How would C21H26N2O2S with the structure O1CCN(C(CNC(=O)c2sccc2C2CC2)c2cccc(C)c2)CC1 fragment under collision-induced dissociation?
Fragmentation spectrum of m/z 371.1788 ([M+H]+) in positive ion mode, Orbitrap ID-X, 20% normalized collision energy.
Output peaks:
strong (>30%): 284.1106 [C17H18NOS+] 151.0212 [C8H7OS+]
medium (5-30%): 371.1768 [C21H27N2O2S+] 105.0698 [C8H9+] 112.0756 [C6H10NO+]
weak (<5%): 123.0261 [C7H7S+] 234.1293 241.1042
